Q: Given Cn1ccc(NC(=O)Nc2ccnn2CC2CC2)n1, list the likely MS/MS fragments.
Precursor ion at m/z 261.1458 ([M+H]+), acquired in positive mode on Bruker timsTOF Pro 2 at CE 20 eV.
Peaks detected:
84.0561 21 C3H6N3+
98.0716 100 C4H8N3+
124.0508 14 C5H6N3O+
138.1028 19 C7H12N3+
152.1186 12
164.0822 39 C8H10N3O+
178.0977 36
207.0992 48 C8H11N6O+
